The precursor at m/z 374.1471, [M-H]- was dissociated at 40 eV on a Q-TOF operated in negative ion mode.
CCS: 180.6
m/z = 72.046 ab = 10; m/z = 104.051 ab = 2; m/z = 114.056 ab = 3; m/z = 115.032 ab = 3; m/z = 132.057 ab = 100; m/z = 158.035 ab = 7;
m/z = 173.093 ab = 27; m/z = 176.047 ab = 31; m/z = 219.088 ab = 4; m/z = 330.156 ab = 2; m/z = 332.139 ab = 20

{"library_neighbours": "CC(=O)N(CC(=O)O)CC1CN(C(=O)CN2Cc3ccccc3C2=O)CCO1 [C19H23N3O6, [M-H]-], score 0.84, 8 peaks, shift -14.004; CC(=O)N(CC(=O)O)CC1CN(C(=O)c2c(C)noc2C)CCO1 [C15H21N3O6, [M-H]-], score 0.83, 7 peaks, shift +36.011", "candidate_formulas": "C17H21N5O5 (+0.3 ppm), C15H20F3N5O3 (+6.8 ppm), C10H21ClF3N9O (+9.1 ppm); 84 CHNOPSFCl formulas within 10 ppm", "formula": "C17H21N5O5", "neutral_losses": "C2H2O (ketene) to 332.139", "rdbe": "10", "smiles": "CC(=O)N(CC(=O)O)CC1CN(C(=O)c2cnn3ccc(C)nc23)CCO1"}
